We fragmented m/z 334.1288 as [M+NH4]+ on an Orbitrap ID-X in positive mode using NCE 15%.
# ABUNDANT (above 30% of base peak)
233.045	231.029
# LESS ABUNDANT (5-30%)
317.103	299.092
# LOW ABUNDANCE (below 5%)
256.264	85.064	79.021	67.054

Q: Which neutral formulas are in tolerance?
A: C9H18ClFN4O5 (0.0 ppm), C17H16O6 (+0.9 ppm), C15H16ClF3N2 (-1.4 ppm), C13H20F4S2 (+2.3 ppm); 31 CHNOPSFCl formulas within 5 ppm
Q: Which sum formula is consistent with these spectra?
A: C17H16O6
Q: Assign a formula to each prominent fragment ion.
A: 299.092 C17H15O5+; 233.045 C12H9O5+; 231.029 C12H7O5+
Q: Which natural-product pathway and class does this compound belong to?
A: Shikimates and Phenylpropanoids; Coumarins
Q: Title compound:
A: Byakangelicol
Q: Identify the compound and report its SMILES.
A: CC1(C)OC1COc1c2occc2c(OC)c2ccc(=O)oc12
